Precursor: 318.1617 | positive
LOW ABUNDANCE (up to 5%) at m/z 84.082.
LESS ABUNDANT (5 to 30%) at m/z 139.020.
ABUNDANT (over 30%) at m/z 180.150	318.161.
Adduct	[M+H]+
Candidate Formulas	C8H22F2N7O2P (+1.1 ppm), C17H20FN3O2 (+1.5 ppm), C9H24FN5O4S (+3.5 ppm), C12H21ClFN7 (+4.2 ppm), C11H25ClFN3O4 (+8.4 ppm); 30 CHNOPSFCl formulas within 10 ppm
Formula	C17H20FN3O2
Fragments	139.020 C7H4FO2+
Smiles	CCn1cc(C2CCN(C(=O)c3ccc(F)cc3O)CC2)cn1
Instrument	Bruker timsTOF Pro 2
Collision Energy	20 eV
Ccs	169.5
